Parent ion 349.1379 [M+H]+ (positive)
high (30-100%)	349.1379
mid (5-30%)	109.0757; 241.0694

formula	C16H15F3N6
smiles	Cc1c(CNc2cc(C(F)(F)F)nc(-c3cccnc3)n2)cnn1C
instrument	Orbitrap ID-X
collision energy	NCE 20%
